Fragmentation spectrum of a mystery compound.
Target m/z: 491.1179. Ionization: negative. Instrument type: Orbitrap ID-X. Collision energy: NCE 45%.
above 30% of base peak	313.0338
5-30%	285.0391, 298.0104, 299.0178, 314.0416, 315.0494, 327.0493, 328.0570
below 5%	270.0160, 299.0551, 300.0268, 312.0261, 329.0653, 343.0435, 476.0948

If [M-H]- is correct, the neutral compound is 491.1179 + 1.0073 = 492.1252 Da.
Neutral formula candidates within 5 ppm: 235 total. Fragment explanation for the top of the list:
C22H27F3O5S2 0.0 ppm, 99%
C20H24N6O5S2 +0.4 ppm, 99%
C24H25FO8S -0.5 ppm, 99%
C24H24F3N2O2PS +0.7 ppm, 99%
C23H24O12 -3.3 ppm, 99%
Rather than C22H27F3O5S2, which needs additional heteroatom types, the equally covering C23H24O12 is selected (-3.3 ppm, RDBE 12).
Here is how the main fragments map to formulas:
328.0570 C17H12O7-, loss of C6H11O5
327.0493 C17H11O7-, loss of C6H12O5
315.0494 C16H11O7-, loss of C7H12O5
314.0416 C16H10O7-, loss of C7H13O5
313.0338 C16H9O7-, loss of C7H14O5
299.0551 C16H11O6-, loss of C7H12O6
299.0178 C15H7O7-, loss of C8H16O5
285.0391 C15H9O6-, loss of C8H14O6
Substructures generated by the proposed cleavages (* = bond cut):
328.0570 *Oc1cc2oc(-c3ccc(O)c(OC)c3)cc(=O)c2c(O)c1OC
327.0493 *Oc1cc2oc(-c3ccc(O)c(OC)c3)cc(=O)c2c(O)c1OC
The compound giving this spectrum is jaceoside, C23H24O12, SMILES COc1cc(-c2cc(=O)c3c(O)c(OC)c(OC4OC(CO)C(O)C(O)C4O)cc3o2)ccc1O.
Classification: Flavonoid glycosides
Which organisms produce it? Centaurea virgata, Centaurea kilaea, Centaurea jacea, Centaurea inermis
